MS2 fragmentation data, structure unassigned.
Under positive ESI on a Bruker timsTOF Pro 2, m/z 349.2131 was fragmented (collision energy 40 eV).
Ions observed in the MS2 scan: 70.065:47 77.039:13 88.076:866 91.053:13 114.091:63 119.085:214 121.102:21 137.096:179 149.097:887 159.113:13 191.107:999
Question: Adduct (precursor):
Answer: [M+H]+
Question: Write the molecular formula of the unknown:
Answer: C19H28N2O4
Question: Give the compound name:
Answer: N-[1-(morpholin-4-yl)-1-oxopropan-2-yl]-3-(2,3,5-trimethylphenoxy)propanamide
Question: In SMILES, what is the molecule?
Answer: Cc1cc(C)c(C)c(OCCC(=O)NC(C)C(=O)N2CCOCC2)c1
